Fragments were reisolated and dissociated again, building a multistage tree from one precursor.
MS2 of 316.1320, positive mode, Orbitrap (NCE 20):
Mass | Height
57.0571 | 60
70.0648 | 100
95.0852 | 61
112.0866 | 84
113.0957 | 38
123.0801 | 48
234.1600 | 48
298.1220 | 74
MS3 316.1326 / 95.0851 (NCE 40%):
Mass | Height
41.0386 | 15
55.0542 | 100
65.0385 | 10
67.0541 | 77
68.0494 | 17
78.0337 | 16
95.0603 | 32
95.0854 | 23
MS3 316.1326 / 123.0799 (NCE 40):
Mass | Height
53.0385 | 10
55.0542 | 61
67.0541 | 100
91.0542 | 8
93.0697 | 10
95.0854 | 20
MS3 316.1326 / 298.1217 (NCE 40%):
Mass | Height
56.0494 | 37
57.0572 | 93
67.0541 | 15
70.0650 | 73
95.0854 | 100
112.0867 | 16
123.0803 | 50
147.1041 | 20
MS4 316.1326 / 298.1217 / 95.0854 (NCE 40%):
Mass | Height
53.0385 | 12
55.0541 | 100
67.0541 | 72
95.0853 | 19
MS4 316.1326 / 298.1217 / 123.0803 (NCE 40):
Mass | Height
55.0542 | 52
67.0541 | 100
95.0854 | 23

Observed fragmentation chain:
C13H22N3O4S+, minus C6H11N3O4S gives C7H11+
C13H22N3O4S+, minus H2O gives C13H20N3O3S+, minus C6H9N3O3S gives C7H11+
adduct: [M+H]+
formula: C13H21N3O4S
smiles: CC1CCC(O)(c2nc(CS(=O)(=O)NC3CC3)no2)CC1
